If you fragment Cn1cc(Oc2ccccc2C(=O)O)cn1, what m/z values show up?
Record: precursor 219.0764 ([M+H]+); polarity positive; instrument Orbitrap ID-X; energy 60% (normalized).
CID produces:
(121.028 100) "C7H5O2+"
(91.054 81)
(95.049 79) "C6H7O+"
(105.033 67) "C7H5O+"
(81.044 66) "C4H5N2+"
(65.038 56) "C5H5+"
(42.034 45)
(147.044 40)
